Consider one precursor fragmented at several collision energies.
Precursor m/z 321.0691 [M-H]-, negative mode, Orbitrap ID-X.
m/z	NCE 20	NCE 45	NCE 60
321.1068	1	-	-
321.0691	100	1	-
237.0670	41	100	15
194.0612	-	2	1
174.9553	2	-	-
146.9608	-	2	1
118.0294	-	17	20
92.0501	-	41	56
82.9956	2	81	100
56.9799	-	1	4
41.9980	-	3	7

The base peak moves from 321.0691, C18H13N2O2S-, at the lowest energy to 82.9956, C4H3S-, at the highest.
Question: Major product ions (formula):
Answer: 237.0670 C14H9N2O2-; 118.0294 C7H4NO-; 92.0501 C6H6N-; 82.9956 C4H3S-
Question: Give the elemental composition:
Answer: C18H14N2O2S
Question: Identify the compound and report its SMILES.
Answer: O=C(Nc1ccccc1)c1ccc(NC(=O)c2cccs2)cc1
